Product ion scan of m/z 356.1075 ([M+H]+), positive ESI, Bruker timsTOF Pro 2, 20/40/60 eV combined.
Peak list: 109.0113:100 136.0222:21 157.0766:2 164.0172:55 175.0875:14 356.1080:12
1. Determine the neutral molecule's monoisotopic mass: 355.0991
2. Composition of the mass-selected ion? C18H18N3O3S+
3. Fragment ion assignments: 175.0875 C10H11N2O+, 164.0172 C8H6NOS+, 136.0222 C7H6NS+
4. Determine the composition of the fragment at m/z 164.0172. C8H6NOS+
5. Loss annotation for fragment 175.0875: C8H7NO2S
6. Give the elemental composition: C18H17N3O3S
7. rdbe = 12
8. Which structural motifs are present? ester, aniline nitrogen, pyridine, pyrrolidine, thiophene
9. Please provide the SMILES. c1(-c2cccs2)nc(COC(=O)c2cccnc2N2CCCC2)co1
